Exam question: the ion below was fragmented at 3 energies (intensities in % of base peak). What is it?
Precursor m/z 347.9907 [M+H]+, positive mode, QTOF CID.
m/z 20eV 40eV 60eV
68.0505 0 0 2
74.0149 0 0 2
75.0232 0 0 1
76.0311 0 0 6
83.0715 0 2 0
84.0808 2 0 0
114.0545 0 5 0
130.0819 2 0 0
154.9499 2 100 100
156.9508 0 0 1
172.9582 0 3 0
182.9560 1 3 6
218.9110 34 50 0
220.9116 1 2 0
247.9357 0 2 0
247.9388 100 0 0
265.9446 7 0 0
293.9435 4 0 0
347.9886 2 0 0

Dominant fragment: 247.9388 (C7H7BrNO2S+) at low energy, 154.9499 (C6H4Br+) at high energy.
1. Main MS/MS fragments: 247.9388 C7H7BrNO2S+, 218.9110 C6H4BrO2S+, 154.9499 C6H4Br+
2. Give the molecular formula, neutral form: C12H14BrNO4S
3. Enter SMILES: O=C(O)CN(CC1CC1)S(=O)(=O)c1ccc(Br)cc1
4. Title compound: 2-[N-(cyclopropylmethyl)-4-bromobenzenesulfonamido]acetic acid
